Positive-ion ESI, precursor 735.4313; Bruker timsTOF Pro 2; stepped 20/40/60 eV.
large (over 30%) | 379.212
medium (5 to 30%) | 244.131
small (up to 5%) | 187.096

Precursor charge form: [2M+Na]+. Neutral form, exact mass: 356.2212. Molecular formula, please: C20H28N4O2. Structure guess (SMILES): CCc1nc2n(n1)CCCC2NC(=O)C(C)Oc1cccc(C(C)C)c1. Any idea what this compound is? N-{2-ethyl-5H,6H,7H,8H-[1,2,4]triazolo[1,5-a]pyridin-8-yl}-2-[3-(propan-2-yl)phenoxy]propanamide.
